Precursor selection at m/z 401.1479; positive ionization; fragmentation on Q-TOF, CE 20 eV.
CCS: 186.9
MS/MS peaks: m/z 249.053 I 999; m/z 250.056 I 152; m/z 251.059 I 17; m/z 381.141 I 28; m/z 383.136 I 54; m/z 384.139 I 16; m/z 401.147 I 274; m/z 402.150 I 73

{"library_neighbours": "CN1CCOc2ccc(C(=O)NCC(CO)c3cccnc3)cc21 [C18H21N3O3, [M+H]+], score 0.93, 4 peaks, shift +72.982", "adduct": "[M+H]+", "formula": "C22H19F3N2O2", "neutral_losses": "H2O (water) to 383.136", "smiles": "O=C(NCc1noc2c1CCCC2)c1ccccc1-c1ccc(C(F)(F)F)cc1"}
